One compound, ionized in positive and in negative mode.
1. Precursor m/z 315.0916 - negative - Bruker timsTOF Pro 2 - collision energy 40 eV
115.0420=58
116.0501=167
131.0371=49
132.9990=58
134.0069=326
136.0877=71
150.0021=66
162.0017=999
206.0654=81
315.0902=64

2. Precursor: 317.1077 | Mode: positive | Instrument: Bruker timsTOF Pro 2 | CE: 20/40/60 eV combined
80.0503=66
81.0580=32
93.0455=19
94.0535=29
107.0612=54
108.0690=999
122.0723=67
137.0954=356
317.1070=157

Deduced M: 316.0989 from 315.0916 as [M-H]-, 316.1004 from 317.1077 as [M+H]+.
{"formula": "C15H16N4O2S", "fragments": "from the [M+H]+ precursor, 122.0723 C6H8N3+, 108.0690 C6H8N2+, 107.0612 C6H7N2+, 80.0503 C5H6N+", "smiles": "S(=O)(=O)(Nc1cccnc1N(C)C)c1cc(C#N)ccc1C"}
